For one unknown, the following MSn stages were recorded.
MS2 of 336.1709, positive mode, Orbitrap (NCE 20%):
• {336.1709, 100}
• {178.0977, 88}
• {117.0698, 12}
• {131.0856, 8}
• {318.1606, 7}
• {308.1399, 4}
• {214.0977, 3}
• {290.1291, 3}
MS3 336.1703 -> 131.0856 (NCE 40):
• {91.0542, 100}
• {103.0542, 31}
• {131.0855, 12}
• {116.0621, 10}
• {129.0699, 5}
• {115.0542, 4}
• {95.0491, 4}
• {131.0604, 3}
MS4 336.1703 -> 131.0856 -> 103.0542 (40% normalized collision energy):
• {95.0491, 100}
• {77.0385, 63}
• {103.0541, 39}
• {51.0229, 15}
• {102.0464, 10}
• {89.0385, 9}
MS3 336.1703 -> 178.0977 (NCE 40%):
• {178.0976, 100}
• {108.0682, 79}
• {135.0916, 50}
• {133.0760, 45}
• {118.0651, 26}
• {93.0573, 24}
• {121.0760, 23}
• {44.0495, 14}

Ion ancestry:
C20H22N3O2+ -(C10H11N3O2)-> C10H11+ -(C2H4)-> C8H7+
C20H22N3O2+ -(C11H10O)-> C9H12N3O+
Adduct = [M+H]+
Formula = C20H21N3O2
Smiles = O=C1NCCN1c1cccc(NC(=O)C2(c3ccccc3)CCC2)c1
